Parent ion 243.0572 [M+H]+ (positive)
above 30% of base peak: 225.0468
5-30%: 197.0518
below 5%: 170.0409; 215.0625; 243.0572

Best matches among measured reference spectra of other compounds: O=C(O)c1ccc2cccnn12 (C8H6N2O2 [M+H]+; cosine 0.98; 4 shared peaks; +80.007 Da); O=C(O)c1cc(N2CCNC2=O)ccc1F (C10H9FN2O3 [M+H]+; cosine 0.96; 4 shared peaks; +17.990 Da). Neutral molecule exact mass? 242.0503. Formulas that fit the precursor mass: C15H11ClO (+0.3 ppm), C7H13Cl2FN4 (-0.9 ppm), C10H8F2N2O3 (-1.5 ppm), C5H9ClF2N6O (+2.0 ppm), C12H12ClFO2 (-4.4 ppm); 12 CHNOPSFCl formulas within 5 ppm. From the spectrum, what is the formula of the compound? C10H8F2N2O3. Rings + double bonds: 7. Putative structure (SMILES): O=C(O)c1cc(N2CCNC2=O)c(F)cc1F. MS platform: Orbitrap ID-X. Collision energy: NCE 30%.
